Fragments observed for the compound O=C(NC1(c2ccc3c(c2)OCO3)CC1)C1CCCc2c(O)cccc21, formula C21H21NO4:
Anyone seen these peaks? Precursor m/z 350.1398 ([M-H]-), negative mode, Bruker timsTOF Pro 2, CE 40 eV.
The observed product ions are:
119.0504 62 C8H7O-
145.0665 7 C10H9O-
147.0817 100 C10H11O-
160.0402 3 C9H6NO2-
173.0610 3 C11H9O2-
188.0353 3 C10H6NO3-
